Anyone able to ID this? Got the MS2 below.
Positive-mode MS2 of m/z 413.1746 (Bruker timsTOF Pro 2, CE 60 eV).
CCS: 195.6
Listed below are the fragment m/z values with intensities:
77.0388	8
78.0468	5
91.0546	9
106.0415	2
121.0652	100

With [M+H]+ as the ion type, we get M = 413.1746 - 1.0073 = 412.1673.
Of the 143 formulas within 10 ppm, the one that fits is C22H25ClN4O2 (+1.7 ppm, RDBE 12).
My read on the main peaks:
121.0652 C8H9O+, loss of C14H17ClN4O; methoxybenzyl
91.0546 C7H7+, loss of C15H19ClN4O2; benzyl/tropylium
78.0468 C6H6+, loss of C16H20ClN4O2
77.0388 C6H5+, loss of C16H21ClN4O2; phenyl
Q: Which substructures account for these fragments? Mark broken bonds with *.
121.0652 *Cc1ccc(OC)cc1
91.0546 *Cc1ccc(*)cc1
78.0468 *c1ccc(*)cc1
77.0388 *c1ccc(*)cc1
Correct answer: COc1ccc(CN2CCCN(Cc3cc(=O)n4cc(Cl)ccc4n3)CC2)cc1 with formula C22H25ClN4O2
